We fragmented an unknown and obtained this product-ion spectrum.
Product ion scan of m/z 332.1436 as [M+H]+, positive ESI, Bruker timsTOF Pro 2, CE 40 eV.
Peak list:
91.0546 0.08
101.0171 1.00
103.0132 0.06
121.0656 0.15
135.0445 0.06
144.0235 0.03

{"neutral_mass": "331.1354", "fragments": "121.0656 C8H9O+; 101.0171 C3H5N2S+; 91.0546 C7H7+", "formula": "C17H21N3O2S", "smiles": "COc1ccccc1C1(CNC(=O)c2snnc2C)CCCC1"}
